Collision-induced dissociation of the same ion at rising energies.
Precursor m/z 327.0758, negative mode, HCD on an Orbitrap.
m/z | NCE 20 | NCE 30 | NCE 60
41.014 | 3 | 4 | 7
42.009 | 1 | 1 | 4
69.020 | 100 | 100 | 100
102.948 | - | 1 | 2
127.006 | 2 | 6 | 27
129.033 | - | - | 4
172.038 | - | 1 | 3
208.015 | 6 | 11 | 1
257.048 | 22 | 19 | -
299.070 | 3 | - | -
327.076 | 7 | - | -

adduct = [M-H]-
fragments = 257.048 C14H10ClN2O-, 69.020 CHN4-
formula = C15H13ClN6O
smiles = O=C(Nc1ccc(Cl)cn1)C(Cc1ccccc1)n1cnnn1
